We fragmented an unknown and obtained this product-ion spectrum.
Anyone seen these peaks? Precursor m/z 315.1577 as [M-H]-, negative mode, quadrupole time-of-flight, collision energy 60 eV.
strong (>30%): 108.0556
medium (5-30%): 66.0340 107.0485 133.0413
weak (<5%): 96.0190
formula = C15H20N6O2
smiles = CN(C)c1ncccc1C(=O)NCC1CCC(c2ncn[nH]2)O1
name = 2-(dimethylamino)-N-{[(2R,5S)-5-(1H-1,2,4-triazol-5-yl)oxolan-2-yl]methyl}pyridine-3-carboxamide
